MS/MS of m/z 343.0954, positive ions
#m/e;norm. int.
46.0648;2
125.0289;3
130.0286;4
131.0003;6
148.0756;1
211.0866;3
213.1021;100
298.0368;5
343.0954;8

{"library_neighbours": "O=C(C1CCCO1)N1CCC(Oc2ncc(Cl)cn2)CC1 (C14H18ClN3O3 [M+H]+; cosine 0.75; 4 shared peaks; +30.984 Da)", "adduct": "[M+H]+", "candidate_formulas": "C17H15ClN4O2 (-0.7 ppm), C14H19Cl2F3N2 (+1.1 ppm), C14H15F5O4 (-2.7 ppm), C18H10N6O2 (+4.7 ppm); 48 CHNOPSFCl formulas within 5 ppm", "formula": "C17H15ClN4O2", "smiles": "C1CN(C(=O)c2cccc(C#N)c2)CCC1Oc1ncc(Cl)cn1", "instrument": "Orbitrap ID-X", "collision_energy": "NCE 15%"}
